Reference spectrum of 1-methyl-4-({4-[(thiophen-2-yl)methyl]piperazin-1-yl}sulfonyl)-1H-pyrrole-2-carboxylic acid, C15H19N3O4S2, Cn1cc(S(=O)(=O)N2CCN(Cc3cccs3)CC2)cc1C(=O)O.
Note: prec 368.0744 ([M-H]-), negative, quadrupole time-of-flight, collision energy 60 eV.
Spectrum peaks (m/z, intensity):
144.0124 100 C5H6NO2S-
141.9960 52 C5H4NO2S-
80.0495 41 C5H6N-
78.0341 34 C5H4N-
82.9943 34 C4H3S-
96.0032 33 C5H4S-
124.0225 28 C6H6NS-
159.0231 26 C5H7N2O2S-
185.0385 25 C7H9N2O2S-
97.0116 24 C5H5S-
111.0272 23 C6H7S-
77.9642 18 NO2S-
159.0169 8
95.0327 7
94.0291 7 C5H4NO-
98.0064 6 C4H4NS-
136.0235 5 C7H6NS-
81.0219 5 C4H3NO-
84.0452 3 C4H6NO-
116.0496 3
CCS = 207.6
